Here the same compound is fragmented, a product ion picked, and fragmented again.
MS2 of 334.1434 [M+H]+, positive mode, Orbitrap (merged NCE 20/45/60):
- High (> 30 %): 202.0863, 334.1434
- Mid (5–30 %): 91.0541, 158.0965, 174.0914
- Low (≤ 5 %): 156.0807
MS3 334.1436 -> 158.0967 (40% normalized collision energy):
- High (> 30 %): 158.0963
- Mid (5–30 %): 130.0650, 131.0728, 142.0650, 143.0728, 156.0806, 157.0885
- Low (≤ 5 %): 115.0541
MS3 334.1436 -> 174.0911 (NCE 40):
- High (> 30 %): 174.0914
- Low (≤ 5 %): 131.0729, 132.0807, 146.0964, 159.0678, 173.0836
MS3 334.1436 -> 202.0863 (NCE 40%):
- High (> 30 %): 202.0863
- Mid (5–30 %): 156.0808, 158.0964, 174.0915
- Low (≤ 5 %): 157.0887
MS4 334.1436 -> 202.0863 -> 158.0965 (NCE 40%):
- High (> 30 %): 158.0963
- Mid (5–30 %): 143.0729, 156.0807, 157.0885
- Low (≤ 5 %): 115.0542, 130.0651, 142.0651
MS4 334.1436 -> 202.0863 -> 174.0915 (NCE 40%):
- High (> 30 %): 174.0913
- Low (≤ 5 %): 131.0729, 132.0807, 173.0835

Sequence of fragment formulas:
C21H20NO3+ -(C10H8O3)-> C11H12N+
C21H20NO3+ -(C10H8O2)-> C11H12NO+
C21H20NO3+ -(C9H8O)-> C12H12NO2+ -(CO2)-> C11H12N+
C21H20NO3+ -(C9H8O)-> C12H12NO2+ -(CO)-> C11H12NO+
1. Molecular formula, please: C21H19NO3
2. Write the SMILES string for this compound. Cc1ccc2nc(C)cc(C(=O)OC(C)C(=O)c3ccccc3)c2c1
